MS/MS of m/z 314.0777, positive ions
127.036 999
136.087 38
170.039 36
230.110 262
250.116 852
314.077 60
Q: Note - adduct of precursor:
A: [M+H]+
Q: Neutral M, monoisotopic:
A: 313.0697
Q: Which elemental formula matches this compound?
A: C13H13F2N3O2S
Q: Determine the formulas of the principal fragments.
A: 127.036 C7H5F2+
Q: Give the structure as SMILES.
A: Cc1cc(C)nc(NS(=O)(=O)Cc2ccc(F)cc2F)n1
Q: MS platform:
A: Bruker timsTOF Pro 2
Q: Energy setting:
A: 20 eV
Q: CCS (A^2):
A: 158.2
